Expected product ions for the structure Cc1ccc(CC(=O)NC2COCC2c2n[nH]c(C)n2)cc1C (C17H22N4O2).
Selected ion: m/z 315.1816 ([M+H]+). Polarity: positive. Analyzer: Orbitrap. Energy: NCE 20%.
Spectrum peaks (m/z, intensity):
86.096,10%
104.107,22%
119.085,11%
148.112,31%
152.082,100%
160.051,7%
169.109,99%
297.172,67%
315.181,94%
